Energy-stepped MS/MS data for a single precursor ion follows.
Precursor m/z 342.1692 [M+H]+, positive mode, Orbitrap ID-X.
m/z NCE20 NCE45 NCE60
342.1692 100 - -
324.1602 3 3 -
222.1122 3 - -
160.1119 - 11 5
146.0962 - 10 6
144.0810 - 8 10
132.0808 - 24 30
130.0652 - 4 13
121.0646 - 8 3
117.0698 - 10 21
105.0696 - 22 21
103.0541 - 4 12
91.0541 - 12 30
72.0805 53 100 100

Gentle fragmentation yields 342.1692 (C20H24NO4+) as the main ion, while stronger fragmentation makes 72.0805 (C4H10N+) the main ion.
fragments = 160.1119 C11H14N+; 146.0962 C10H12N+; 144.0810 C10H10N+; 132.0808 C9H10N+; 130.0652 C9H8N+; 117.0698 C9H9+; 105.0696 C8H9+; 103.0541 C8H7+
formula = C20H23NO4
smiles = CC1CN(CCOc2cccc(C(=O)O)c2)CC(c2ccccc2)O1
